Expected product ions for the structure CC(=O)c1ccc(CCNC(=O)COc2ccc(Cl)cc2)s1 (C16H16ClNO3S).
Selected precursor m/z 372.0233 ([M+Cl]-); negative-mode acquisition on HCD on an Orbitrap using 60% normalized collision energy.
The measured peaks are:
# 5-30%
78.985
# >30%
44.998 80.981 [C4HS-]
